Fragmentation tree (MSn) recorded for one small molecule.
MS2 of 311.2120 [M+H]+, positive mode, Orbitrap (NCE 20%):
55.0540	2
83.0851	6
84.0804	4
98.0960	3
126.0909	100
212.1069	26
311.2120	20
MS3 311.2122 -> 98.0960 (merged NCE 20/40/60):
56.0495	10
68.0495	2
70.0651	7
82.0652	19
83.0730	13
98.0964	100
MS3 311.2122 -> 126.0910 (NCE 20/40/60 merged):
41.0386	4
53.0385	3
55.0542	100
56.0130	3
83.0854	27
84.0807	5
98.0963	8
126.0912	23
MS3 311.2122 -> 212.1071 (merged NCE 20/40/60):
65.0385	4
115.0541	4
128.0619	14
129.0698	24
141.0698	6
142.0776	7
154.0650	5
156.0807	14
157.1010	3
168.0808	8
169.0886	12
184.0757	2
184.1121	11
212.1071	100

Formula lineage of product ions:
C20H27N2O+ -(C14H15NO)-> C6H12N+
C20H27N2O+ -(C13H15N)-> C7H12NO+
C20H27N2O+ -(C6H13N)-> C14H14NO+
Formula	C20H26N2O
Smiles	CCn1cc(-c2ccc(C)cc2)cc1C(=O)N1CCCC(C)C1
Name	1-[1-ETHYL-4-(4-METHYLPHENYL)-1H-PYRROLE-2-CARBONYL]-3-METHYLPIPERIDINE
